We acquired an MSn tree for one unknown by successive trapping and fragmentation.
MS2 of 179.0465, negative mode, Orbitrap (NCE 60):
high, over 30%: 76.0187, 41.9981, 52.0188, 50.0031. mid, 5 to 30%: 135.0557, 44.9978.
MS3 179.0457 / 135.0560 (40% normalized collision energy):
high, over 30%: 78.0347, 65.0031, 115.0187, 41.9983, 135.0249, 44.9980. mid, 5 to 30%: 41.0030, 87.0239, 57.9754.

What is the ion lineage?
C8H7N2O3-, minus CO2 gives C7H7N2O-
{"adduct": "[M-H]-", "formula": "C8H8N2O3", "smiles": "CNC(=O)c1ccc(C(=O)O)cn1"}
